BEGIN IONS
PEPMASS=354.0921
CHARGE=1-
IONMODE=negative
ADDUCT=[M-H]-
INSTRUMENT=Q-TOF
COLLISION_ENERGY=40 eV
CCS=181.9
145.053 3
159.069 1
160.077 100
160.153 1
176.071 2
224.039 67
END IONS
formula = C18H17N3O3S
fragments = 224.039 C10H10NO3S-, 160.077 C10H10NO-, 145.053 C9H7NO-
rdbe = 12
smiles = CC1(C)C(=O)Nc2ccc(S(=O)(=O)Nc3cccc4cc[nH]c34)cc21
